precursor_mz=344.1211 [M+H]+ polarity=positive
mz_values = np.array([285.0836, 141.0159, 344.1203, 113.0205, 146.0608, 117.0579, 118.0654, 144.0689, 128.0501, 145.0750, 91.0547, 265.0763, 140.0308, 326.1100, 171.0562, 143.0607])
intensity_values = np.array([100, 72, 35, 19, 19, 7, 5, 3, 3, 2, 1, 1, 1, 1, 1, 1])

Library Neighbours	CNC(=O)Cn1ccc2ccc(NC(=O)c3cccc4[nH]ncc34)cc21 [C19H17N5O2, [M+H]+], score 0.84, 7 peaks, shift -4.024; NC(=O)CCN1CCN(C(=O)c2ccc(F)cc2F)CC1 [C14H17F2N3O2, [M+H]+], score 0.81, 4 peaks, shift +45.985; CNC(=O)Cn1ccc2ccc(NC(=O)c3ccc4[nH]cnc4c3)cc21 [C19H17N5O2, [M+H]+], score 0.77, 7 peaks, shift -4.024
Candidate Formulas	C20H19ClFNO (-0.3 ppm), C13H21N5O2S2 (+0.5 ppm), C18H15F2N3O2 (+1.7 ppm), C9H18F5N3O5 (-8.3 ppm); 70 CHNOPSFCl formulas within 10 ppm
Formula	C18H15F2N3O2
Fragments	285.0836 C16H11F2N2O+, 141.0159 C7H3F2O+, 118.0654 C8H8N+, 113.0205 C6H3F2+
Smiles	CNC(=O)Cn1ccc2ccc(NC(=O)c3cccc(F)c3F)cc21
Instrument	Bruker timsTOF Pro 2
Collision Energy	stepped 20/40/60 eV
Ccs	175.8
